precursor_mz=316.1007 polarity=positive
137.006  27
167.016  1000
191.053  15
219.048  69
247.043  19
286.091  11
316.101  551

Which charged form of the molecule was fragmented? [M+H-CH3OH]+. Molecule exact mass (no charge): 347.1191. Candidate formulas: C16H15F2N5O2 (+0.7 ppm), C18H21NO4S (+1.5 ppm), C16H23F2NOS2 (+2.1 ppm), C19H22FNS2 (+5.4 ppm), C14H23ClN3O3P (+8.9 ppm); 72 CHNOPSFCl formulas within 10 ppm. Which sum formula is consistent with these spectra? C18H21NO4S. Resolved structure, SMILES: COCc1ccc(C2CCCN2C(=O)c2cc3c(s2)CCOC3)o1. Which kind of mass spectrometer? Bruker timsTOF Pro 2. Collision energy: 20 eV. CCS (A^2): 172.7.
